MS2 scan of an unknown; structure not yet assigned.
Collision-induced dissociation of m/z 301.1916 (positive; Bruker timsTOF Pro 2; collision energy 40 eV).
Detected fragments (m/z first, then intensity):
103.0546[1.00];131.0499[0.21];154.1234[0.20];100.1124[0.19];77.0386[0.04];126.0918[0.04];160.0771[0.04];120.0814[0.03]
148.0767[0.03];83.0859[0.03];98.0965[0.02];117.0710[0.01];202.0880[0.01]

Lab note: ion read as [M+H-NH3]+, so M = 301.1916 + 16.0193 = 317.2109 Da.
For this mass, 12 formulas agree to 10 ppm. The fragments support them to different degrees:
C11H27N9S -0.4 ppm, 72%
C18H27N3O2 +1.7 ppm, 100%
C11H24FN9O +6.6 ppm, 86%
With C18H27N3O2, the peak at m/z 202.0880 becomes C12H12NO2+; with C11H24FN9O it stays unassigned.
The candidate C18H27N3O2 wins on explained fragment intensity; error +1.7 ppm, RDBE 7.
Identify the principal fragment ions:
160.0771 C10H10NO+, loss of C8H15NO
154.1234 C9H16NO+, loss of C9H9NO
131.0499 C9H7O+, loss of C9H18N2O
126.0918 C7H12NO+, loss of C11H13NO
103.0546 C8H7+, loss of C10H18N2O2
100.1124 C6H14N+, loss of C12H11NO2
77.0386 C6H5+, loss of C12H20N2O2; phenyl
Fragment-to-structure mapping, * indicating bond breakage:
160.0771 *CNC(=O)C(*)(C)c1ccccc1
154.1234 *CCC(=O)N1CCCC(C)C1
131.0499 *C(=O)C(*)(C)c1ccccc1
126.0918 *C(=O)N1CCCC(C)C1
Identified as C(CNC(=O)C(C)(N)c1ccccc1)C(=O)N1CCCC(C)C1 (molecular formula C18H27N3O2).
